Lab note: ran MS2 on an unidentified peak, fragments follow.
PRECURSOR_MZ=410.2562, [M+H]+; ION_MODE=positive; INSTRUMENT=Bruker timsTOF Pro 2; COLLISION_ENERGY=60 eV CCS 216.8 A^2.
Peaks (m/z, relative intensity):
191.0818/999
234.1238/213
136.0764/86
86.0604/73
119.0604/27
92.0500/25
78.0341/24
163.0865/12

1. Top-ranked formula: C23H31N5O2
2. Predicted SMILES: Cc1cccc(N2CCN(CCNC(=O)c3ccc(N4CCOCC4)nc3)CC2)c1
